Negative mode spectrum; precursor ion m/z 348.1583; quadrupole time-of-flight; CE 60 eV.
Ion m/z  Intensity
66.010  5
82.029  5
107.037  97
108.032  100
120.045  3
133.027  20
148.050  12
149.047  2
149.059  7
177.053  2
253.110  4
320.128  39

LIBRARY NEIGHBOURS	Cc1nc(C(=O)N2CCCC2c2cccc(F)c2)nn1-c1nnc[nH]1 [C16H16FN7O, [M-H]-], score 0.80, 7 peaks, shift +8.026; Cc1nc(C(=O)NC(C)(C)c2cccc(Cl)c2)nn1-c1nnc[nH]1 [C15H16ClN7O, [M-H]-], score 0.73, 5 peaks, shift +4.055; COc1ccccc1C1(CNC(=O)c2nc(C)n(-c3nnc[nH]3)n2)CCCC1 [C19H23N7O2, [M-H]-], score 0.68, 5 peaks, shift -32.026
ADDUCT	[M-H]-
NEUTRAL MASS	349.1651
FORMULA	C18H19N7O
SMILES	Cc1nc(C(=O)N2Cc3ccccc3C3(CCC3)C2)nn1-c1nnc[nH]1
